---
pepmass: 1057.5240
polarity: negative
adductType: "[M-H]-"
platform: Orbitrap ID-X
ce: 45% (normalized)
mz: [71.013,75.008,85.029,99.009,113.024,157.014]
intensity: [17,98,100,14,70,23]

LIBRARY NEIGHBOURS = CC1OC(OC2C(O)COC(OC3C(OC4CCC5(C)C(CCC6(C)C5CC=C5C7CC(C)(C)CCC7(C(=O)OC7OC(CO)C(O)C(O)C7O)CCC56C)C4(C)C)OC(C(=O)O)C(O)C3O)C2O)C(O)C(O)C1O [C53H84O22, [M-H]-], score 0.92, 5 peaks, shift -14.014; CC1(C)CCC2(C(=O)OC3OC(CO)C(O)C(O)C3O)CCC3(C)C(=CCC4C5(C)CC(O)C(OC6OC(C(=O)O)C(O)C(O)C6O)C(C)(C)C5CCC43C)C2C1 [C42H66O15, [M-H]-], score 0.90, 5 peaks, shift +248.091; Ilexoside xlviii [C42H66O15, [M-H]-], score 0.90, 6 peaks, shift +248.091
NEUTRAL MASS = 1058.5298
FORMULA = C52H82O22
FRAGMENTS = 157.014 C6H5O5-, 113.024 C5H5O3-, 99.009 C4H3O3-, 85.029 C4H5O2-, 75.008 C2H3O3-, 71.013 C3H3O2-
CLASS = Terpene glycosides
SMILES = C1=C2C3CC(C)(C)CCC3(C(=O)OC3OC(CO)C(O)C3OC3OC(C)C(OC4OCC(O)C(O)C4O)C(O)C3O)C(O)CC2(C)C2(C)CCC3C(C)(C)C(OC4OC(C(=O)O)C(O)C(O)C4O)CCC3(C)C2C1
